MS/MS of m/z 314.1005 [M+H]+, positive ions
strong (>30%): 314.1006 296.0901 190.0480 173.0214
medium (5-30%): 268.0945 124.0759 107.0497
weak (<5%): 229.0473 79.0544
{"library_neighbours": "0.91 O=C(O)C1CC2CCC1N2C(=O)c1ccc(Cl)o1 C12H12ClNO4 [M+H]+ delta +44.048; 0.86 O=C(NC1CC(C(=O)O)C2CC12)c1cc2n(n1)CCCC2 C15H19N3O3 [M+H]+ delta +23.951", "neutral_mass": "313.0926", "formula": "C15H14F3NO3", "fragments": "296.0901 C15H13F3NO2+, 268.0945 C14H13F3NO+, 190.0480 C8H7F3NO+, 173.0214 C8H4F3O+, 124.0759 C7H10NO+, 107.0497 C7H7O+, 79.0544 C6H7+", "smiles": "OC(=O)C1CC2CCC1N2C(=O)c1ccc(C(F)F)cc1F", "instrument": "Bruker timsTOF Pro 2", "collision_energy": "20 eV", "ccs": "164.1"}
